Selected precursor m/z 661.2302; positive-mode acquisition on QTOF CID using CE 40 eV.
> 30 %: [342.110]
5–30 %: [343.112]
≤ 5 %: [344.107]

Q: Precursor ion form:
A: [2M+Na]+
Q: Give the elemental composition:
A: C15H18ClN5O
Q: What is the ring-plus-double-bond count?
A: 9
